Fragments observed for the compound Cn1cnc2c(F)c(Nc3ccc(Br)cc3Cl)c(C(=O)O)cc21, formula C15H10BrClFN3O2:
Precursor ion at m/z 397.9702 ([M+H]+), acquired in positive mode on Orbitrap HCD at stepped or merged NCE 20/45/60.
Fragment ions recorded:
m/z = 397.970 353.980 344.990 301.041 286.018 225.070 203.921 149.051
rel_int = 1.00 0.20 0.09 0.24 0.11 0.10 0.23 0.51
assignment = [C15H11BrClFN3O2+] [C14H11BrClFN3+] [C15H9BrFN3O+] [C15H9ClFN3O+] [C14H6ClFN3O+] - [C6H4BrClN+] [C8H6FN2+]
